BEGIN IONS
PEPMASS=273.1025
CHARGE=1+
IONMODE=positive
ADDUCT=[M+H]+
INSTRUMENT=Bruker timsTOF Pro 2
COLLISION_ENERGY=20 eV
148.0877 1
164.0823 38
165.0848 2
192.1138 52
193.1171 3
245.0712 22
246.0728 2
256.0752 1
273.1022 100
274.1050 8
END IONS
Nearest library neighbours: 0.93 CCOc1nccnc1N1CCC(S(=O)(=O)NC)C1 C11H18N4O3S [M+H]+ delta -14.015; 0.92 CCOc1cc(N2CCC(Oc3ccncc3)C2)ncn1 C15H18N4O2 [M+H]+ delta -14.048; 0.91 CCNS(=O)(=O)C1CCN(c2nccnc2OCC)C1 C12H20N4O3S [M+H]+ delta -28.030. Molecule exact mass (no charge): 272.0943. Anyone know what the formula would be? C10H16N4O3S. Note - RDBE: 5. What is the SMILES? CCOc1nccnc1N1CCC(S(N)(=O)=O)C1.
